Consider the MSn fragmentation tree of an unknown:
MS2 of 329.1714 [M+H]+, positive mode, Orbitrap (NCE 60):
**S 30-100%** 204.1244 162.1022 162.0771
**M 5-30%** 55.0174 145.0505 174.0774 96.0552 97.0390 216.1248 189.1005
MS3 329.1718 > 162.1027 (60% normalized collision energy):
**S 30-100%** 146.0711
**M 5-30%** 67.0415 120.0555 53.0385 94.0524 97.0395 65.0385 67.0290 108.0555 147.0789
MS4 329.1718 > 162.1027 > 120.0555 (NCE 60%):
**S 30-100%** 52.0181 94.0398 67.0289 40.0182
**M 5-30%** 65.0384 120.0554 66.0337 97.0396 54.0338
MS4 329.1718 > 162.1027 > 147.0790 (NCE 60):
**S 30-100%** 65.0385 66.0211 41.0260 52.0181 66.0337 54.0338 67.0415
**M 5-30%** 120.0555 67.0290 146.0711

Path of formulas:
C16H21N6O2+ -(C7H9N3O2)-> C9H12N3+ -(C3H6)-> C6H6N3+
C16H21N6O2+ -(C7H9N3O2)-> C9H12N3+ -(CH3)-> C8H9N3+
formula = C16H20N6O2
smiles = CC(=O)N1CC(C(=O)Nc2cc(C(C)C)nn2-c2ncccn2)C1
